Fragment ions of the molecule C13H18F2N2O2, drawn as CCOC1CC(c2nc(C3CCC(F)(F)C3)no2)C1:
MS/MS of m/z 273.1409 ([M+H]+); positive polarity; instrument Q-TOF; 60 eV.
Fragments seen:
{"mz_values": [65.0390,69.0083,74.0401,78.0337,80.0497,81.0334,81.0442,83.0292,85.0449,107.0610,110.0407,127.0671],
 "intensity_values": [14.5,20.6,5.6,9.4,13.7,20.1,5.4,21.2,100.0,5.2,13.1,10.3]}
